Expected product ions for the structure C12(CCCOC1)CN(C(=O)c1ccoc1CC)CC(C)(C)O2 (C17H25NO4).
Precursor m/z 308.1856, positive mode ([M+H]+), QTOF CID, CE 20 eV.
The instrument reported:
<peak_list>
<p mz="84.081" ab="124" assignment="C5H10N+"/>
<p mz="97.065" ab="520" assignment="C6H9O+"/>
<p mz="123.045" ab="748" assignment="C7H7O2+"/>
<p mz="142.087" ab="63" assignment="C7H12NO2+"/>
<p mz="150.128" ab="101" assignment="C10H16N+"/>
<p mz="168.138" ab="114" assignment="C10H18NO+"/>
<p mz="206.117" ab="60" assignment="C12H16NO2+"/>
<p mz="224.129" ab="26" assignment="C12H18NO3+"/>
<p mz="290.175" ab="413" assignment="C17H24NO3+"/>
<p mz="308.186" ab="1000" assignment="C17H26NO4+"/>
</peak_list>
CCS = 168.3
